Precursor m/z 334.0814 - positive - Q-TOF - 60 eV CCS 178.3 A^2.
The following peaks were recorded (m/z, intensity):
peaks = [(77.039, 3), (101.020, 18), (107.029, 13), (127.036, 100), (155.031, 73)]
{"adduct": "[M+H]+", "formula": "C16H13F2N3OS", "smiles": "Cc1cc(F)c(C(=O)N2CCc3c(sc(N)c3C#N)C2)cc1F"}
